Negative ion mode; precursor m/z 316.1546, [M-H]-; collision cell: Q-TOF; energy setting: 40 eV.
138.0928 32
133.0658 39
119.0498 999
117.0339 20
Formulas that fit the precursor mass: C18H23NO4 (-2.6 ppm), C14H19N7O2 (+5.8 ppm), C15H24FNO5 (-6.2 ppm), C10H24FN3O7 (+6.5 ppm); 27 CHNOPSFCl formulas within 10 ppm
What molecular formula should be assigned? C18H23NO4
Compound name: 2-(4-{1-[(cyclohept-4-en-1-yl)formamido]ethyl}phenoxy)acetic acid
SMILES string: CC(NC(=O)C1CCC=CCC1)c1ccc(OCC(=O)O)cc1
